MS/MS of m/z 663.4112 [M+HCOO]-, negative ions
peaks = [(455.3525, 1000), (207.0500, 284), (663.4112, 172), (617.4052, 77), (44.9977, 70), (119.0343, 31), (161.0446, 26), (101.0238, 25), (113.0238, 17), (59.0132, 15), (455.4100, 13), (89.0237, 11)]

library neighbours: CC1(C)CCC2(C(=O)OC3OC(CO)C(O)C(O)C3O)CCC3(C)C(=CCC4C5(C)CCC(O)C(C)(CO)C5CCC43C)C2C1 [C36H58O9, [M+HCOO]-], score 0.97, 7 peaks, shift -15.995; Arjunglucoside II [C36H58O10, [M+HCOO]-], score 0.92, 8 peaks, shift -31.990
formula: C36H58O8
fragments: 617.4052 C36H57O8-, 455.3525 C30H47O3-, 207.0500 C7H11O7-
class: Prenol lipids
np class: Terpenoids; Triterpenoids
smiles: CC1(C)CCC2(C(=O)OC3OC(CO)C(O)C(O)C3O)CCC3(C)C(=CCC4C5(C)CCC(O)C(C)(C)C5CCC43C)C2C1
instrument: Orbitrap ID-X
collision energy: NCE 20
